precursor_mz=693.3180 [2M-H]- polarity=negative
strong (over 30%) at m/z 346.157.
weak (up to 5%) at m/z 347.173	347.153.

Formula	C21H21N3O2
Precursor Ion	C42H41N6O4-
Fragments	346.157 C21H20N3O2-
Instrument	Bruker timsTOF Pro 2
Collision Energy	40 eV
Ccs	261.7
